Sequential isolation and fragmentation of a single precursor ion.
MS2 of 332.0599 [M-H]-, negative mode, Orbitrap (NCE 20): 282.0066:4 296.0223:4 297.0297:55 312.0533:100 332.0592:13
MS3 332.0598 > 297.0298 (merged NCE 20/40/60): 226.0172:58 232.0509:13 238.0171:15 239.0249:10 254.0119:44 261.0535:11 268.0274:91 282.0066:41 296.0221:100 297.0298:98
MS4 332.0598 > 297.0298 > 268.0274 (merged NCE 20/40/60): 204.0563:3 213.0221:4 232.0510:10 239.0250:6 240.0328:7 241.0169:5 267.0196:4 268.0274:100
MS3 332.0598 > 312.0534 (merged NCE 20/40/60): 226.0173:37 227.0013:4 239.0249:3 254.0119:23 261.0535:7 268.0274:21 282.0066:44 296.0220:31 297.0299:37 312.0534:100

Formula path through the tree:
C16H12ClFN3O2- -(CH4F)-> C15H8ClN3O2- -(CHO)-> C14H7ClN3O-
C16H12ClFN3O2- -(FH)-> C16H11ClN3O2-
formula	C16H13ClFN3O2
class	Benzodiazines
smiles	c1cc(Cl)cc(F)c1Nc1ncnc2cc(OC)c(OC)cc12
